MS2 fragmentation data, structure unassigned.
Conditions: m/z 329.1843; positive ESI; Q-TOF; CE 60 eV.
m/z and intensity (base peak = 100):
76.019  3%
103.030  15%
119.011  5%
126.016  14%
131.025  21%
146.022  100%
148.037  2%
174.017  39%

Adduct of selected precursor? [M+H]+
Assigned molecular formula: C17H23F3N2O
What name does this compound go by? 4,4-diethyl-1-[4-(trifluoromethyl)pyridine-3-carbonyl]azepane
Proposed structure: CCC1(CC)CCCN(C(=O)c2cnccc2C(F)(F)F)CC1
